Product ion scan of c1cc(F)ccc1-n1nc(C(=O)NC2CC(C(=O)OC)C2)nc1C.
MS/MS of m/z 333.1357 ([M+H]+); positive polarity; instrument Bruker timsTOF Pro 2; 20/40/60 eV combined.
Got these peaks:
**30-100%** 333.1360, 204.0575, 135.0362
**5-30%** 301.1090, 222.0676, 221.0836, 203.0733, 113.0604, 95.0293, 83.0293, 81.0336
**0-5%** 315.1249, 123.0362
Collision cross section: 187.5
